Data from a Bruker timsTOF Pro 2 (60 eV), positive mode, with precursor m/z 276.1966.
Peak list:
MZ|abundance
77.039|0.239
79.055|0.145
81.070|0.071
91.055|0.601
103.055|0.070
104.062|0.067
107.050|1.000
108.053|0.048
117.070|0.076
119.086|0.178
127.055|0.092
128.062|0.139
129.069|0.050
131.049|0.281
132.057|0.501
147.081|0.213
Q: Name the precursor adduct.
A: [M+H]+
Q: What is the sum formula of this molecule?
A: C17H25NO2
Q: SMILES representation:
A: c1cc(O)c2c(c1)C(NC1CCCC(OC)C1)CCC2
Q: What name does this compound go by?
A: 5-[(3-methoxycyclohexyl)amino]-5,6,7,8-tetrahydronaphthalen-1-ol
